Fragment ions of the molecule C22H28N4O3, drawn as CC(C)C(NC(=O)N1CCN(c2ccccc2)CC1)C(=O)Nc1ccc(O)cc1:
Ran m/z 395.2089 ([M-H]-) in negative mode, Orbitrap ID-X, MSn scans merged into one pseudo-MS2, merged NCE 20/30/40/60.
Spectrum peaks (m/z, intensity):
395.207 (4, C22H27N4O3-), 233.092 (100, C12H13N2O3-), 190.086 (3, C11H12NO2-), 190.038 (20, C9H6N2O3-), 147.081 (9), 134.024 (7, C7H4NO2-), 118.029 (5, C7H4NO-), 108.045 (4, C6H6NO-), 41.998 (62, CNO-)
